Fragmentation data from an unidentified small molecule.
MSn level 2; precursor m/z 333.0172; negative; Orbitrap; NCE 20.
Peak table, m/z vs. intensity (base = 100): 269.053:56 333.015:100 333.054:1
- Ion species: [M-H]-
- Provide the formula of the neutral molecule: C15H11FN2O2S2
- Resolved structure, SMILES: NS(=O)(=O)c1ccc(-c2sncc2-c2ccc(F)cc2)cc1
